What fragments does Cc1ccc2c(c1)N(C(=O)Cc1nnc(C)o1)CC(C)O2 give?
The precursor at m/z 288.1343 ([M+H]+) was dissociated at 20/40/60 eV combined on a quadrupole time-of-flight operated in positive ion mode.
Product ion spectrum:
	77.0395:10 C6H5+
	79.0550:7 C6H7+
	91.0549:6 C7H7+
	94.0657:5 C6H8N+
	97.0403:5 C4H5N2O+
	107.0497:10 C7H7O+
	119.0796:5
	122.0607:5 C7H8NO+
	125.0353:20 C5H5N2O2+
	134.0606:61 C8H8NO+
	135.0684:5 C8H9NO+
	146.0605:5 C9H8NO+
	147.0682:10 C9H9NO+
	148.0758:6 C9H10NO+
	162.0919:35 C10H12NO+
	163.0995:31 C10H13NO+
	164.1076:66 C10H14NO+
	190.0869:100 C11H12NO2+
	270.1242:5 C15H16N3O2+
	288.1352:61 C15H18N3O3+
